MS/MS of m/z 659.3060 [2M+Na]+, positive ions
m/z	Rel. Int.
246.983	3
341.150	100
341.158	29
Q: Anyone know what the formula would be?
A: C17H22N2O4
Q: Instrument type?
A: Bruker timsTOF Pro 2
Q: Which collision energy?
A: 40 eV
Q: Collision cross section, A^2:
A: 228.9
